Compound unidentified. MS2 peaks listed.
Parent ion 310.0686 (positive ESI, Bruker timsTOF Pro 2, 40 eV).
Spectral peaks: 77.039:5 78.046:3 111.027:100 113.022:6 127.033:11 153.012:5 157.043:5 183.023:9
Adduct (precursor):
[M+H]+
What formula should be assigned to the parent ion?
C13H16N3O2S2+
Fragmentation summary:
183.023 C7H7N2O2S+, 157.043 C6H9N2OS+, 153.012 C6H5N2OS+, 127.033 C5H7N2S+, 111.027 C6H7S+
State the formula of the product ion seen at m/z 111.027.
C6H7S+
From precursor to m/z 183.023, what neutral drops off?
C6H9NS
Which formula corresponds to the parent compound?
C13H15N3O2S2
Report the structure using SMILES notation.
Cc1ccc(CNC(=O)Nc2nc3c(s2)COCC3)s1
